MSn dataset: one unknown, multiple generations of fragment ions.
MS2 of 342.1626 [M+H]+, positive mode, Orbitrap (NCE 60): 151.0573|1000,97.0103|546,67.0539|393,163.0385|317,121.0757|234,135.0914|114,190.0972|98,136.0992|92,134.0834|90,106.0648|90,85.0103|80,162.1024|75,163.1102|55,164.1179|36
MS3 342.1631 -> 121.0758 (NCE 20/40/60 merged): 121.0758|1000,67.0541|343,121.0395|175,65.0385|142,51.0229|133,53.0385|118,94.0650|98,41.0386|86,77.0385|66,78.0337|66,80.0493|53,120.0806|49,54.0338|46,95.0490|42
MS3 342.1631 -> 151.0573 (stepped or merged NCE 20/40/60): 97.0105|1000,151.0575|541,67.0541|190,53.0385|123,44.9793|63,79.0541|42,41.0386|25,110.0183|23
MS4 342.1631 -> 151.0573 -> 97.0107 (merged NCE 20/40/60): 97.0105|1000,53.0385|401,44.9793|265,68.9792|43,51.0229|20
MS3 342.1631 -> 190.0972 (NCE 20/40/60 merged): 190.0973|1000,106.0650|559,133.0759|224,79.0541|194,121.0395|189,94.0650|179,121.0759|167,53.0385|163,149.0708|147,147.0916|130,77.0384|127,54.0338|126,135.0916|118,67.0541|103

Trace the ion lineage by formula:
C19H24N3OS+ -(C12H15NOS)-> C7H9N2+
C19H24N3OS+ -(C10H13N3O)-> C9H11S+ -(C4H6)-> C5H5S+
C19H24N3OS+ -(C9H12S)-> C10H12N3O+
1. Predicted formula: C19H23N3OS
2. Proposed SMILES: O=C(N1CCn2nc3c(c2C1)CCC3)C1(c2cccs2)CCCC1
